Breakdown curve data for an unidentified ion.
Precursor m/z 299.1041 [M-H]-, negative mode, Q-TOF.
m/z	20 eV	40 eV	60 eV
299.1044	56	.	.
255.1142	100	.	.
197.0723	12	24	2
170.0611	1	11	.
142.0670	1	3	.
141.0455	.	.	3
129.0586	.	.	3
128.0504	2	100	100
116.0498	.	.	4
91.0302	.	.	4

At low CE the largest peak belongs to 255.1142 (C15H15N2O2-); by high CE, 128.0504 (C9H6N-) is largest.
{"fragments": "255.1142 C15H15N2O2-, 197.0723 C12H9N2O-, 170.0611 C11H8NO-, 128.0504 C9H6N-", "formula": "C16H16N2O4", "smiles": "c12ccc(C(=O)N3CCOCC3CC(=O)O)cc1cccn2"}
